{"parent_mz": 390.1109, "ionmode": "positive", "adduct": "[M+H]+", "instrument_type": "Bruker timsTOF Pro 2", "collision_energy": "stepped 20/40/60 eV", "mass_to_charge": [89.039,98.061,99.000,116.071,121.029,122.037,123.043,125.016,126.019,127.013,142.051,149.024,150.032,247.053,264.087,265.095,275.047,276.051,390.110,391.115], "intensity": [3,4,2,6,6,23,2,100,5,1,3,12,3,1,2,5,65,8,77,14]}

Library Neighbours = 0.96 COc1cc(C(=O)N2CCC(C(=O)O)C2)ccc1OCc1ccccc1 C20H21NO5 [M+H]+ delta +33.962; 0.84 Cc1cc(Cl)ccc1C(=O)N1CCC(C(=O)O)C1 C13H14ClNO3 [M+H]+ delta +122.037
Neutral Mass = 389.1030
Formula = C20H20ClNO5
Fragments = 275.047 C15H12ClO3+, 149.024 C8H5O3+, 125.016 C7H6Cl+
Diagnostic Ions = 125.016 = chlorobenzyl
Smiles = COc1cc(C(=O)N2CCC(C(=O)O)C2)ccc1OCc1ccc(Cl)cc1
